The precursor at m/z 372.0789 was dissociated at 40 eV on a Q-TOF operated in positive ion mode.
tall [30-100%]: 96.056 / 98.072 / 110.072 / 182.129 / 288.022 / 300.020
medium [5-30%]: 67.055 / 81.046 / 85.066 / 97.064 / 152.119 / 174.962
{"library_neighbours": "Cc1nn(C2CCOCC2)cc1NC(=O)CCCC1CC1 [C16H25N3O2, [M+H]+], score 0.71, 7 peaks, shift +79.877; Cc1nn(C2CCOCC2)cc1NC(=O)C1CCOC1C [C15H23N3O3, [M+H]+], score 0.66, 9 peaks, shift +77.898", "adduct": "[M+H]+", "neutral_mass": "371.0707", "formula": "C15H18ClN3O4S", "fragments": "300.020 C11H11ClN3O3S+, 182.129 C9H16N3O+, 110.072 C5H8N3+, 98.072 C4H8N3+, 96.056 C4H6N3+", "rdbe": "8", "smiles": "Cc1c(NS(=O)(=O)c2cccc(Cl)c2O)cnn1C1CCOCC1", "name": "3-chloro-2-hydroxy-N-[5-methyl-1-(oxan-4-yl)-1H-pyrazol-4-yl]benzene-1-sulfonamide"}
